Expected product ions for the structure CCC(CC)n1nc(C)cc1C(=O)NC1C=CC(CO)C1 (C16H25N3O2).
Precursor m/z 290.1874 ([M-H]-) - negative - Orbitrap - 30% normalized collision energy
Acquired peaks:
mz,intensity,formula
41.9981,100,CNO-
72.0086,9,
81.0452,29,C4H5N2-
110.0973,4,
143.0610,6,C9H7N2-
194.1291,48,C10H16N3O-
290.1871,15,C16H24N3O2-
